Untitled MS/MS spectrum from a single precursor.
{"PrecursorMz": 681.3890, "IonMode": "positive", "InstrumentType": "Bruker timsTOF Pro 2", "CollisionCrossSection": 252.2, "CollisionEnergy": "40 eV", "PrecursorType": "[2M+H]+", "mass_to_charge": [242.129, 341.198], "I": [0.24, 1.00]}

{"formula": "C19H24N4O2", "smiles": "CCc1cc(C(=O)Nc2cccc(CN3CCCCC3=O)c2)n(C)n1"}
